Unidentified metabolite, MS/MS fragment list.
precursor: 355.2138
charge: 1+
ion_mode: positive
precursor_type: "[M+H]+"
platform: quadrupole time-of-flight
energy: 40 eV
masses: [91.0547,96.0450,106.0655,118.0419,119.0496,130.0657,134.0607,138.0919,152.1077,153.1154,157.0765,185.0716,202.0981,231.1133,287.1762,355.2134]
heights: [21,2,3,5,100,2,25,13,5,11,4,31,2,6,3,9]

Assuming [M+H]+, subtracting the adduct gives 355.2138 - 1.0073 = 354.2065 Da for the neutral.
37 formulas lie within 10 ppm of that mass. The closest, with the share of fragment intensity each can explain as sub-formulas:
C17H27FN4O3 -0.6 ppm, 80%
C18H31N2O3P -2.0 ppm, 80%
C20H26N4O2 +2.7 ppm, 100%
C15H27ClN8 +5.1 ppm, 81%
C13H23FN10O +7.0 ppm, 83%
Most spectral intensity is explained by C20H26N4O2; it sits at +2.7 ppm with RDBE 10.
Identify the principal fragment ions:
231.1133 C13H15N2O2+, loss of C7H12N2
185.0716 C11H9N2O+, loss of C9H18N2O
157.0765 C10H9N2+, loss of C10H18N2O2
152.1077 C9H14NO+, loss of C11H13N3O
138.0919 C8H12NO+, loss of C12H15N3O
134.0607 C8H8NO+, loss of C12H19N3O
119.0496 C8H7O+, loss of C12H20N4O
91.0547 C7H7+, loss of C13H20N4O2; benzyl/tropylium
Assign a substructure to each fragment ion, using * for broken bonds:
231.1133 *Cc1cccc(C(=O)NC2CCC(=O)NC2*)c1
185.0716 *C(=O)c1cccc(Cn2ccnc2)c1
157.0765 *c1cccc(Cn2ccnc2)c1
152.1077 *C1CCC(=O)NC1C(C)(C)C
The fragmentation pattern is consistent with CC(C)(C)C1NC(=O)CCC1NC(=O)c1cccc(Cn2ccnc2)c1, formula C20H26N4O2.
